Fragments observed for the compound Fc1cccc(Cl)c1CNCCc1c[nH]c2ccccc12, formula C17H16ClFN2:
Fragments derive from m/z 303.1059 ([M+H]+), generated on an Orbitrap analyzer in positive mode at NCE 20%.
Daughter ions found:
144.0805  100%; 172.0323  29%; 132.0805  6%; 303.1062  4%; 143.0056  3%
